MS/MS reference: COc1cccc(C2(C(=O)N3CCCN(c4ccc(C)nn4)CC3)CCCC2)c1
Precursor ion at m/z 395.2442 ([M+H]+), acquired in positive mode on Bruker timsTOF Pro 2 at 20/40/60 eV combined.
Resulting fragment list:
91.0550 35 C7H7+
121.0656 462 C8H9O+
136.0879 35 C7H10N3+
150.1037 65 C8H12N3+
175.1127 427 C12H15O+
193.1456 274 C10H17N4+
395.2444 999 C23H31N4O2+
CCS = 186.0
